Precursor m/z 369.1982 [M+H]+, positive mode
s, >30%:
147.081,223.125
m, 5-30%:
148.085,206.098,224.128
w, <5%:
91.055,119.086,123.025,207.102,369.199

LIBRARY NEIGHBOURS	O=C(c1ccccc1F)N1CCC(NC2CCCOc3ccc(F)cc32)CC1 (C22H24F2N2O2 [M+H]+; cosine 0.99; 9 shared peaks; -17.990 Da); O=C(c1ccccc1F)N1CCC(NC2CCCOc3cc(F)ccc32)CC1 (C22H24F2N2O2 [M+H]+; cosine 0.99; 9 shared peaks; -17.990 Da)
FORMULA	C22H25FN2O2
FRAGMENTS	223.125 C12H16FN2O+, 206.098 C12H13FNO+
SMILES	O=C(c1ccccc1F)N1CCC(NC2CCCOc3ccccc32)CC1
INSTRUMENT	Bruker timsTOF Pro 2
COLLISION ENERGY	20 eV
CCS	183.5
